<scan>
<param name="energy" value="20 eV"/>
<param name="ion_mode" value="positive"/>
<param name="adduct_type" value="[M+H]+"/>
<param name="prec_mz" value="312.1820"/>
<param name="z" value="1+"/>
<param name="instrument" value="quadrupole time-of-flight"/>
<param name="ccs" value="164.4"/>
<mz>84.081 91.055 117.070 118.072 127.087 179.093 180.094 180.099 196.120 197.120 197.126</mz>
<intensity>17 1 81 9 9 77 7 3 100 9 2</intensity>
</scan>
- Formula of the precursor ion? C17H22N5O+
- Annotate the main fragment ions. 196.120 C8H14N5O+; 179.093 C8H11N4O+; 127.087 C6H11N2O+; 117.070 C9H9+; 84.081 C5H10N+
- So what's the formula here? C17H21N5O
- Note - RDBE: 10
- Which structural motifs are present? urea; benzene ring; piperidine
- Exam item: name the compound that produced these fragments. N-(2,3-dihydro-1H-inden-1-yl)-4-(1H-1,2,4-triazol-1-yl)piperidine-1-carboxamide
- 2D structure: O=C(NC1CCc2ccccc21)N1CCC(n2cncn2)CC1
